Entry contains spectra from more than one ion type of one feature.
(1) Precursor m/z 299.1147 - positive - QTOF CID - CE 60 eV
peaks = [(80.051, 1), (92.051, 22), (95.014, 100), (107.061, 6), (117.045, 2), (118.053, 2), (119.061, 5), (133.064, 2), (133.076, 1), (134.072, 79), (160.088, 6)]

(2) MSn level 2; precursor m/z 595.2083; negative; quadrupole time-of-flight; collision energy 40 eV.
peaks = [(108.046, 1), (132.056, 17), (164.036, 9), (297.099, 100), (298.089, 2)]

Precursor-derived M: 298.1074 from 299.1147 as [M+H]+; 298.1078 from 595.2083 as [2M-H]-.
- Molecular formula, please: C15H14N4O3
- What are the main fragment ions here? from the [M+H]+ precursor, 160.088 C9H10N3+, 134.072 C7H8N3+, 119.061 C7H7N2+, 95.014 C5H3O2+, 92.051 C6H6N+
- Propose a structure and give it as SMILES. CC(NC(=O)c1ccoc1)C(=O)Nc1nc2ccccc2[nH]1
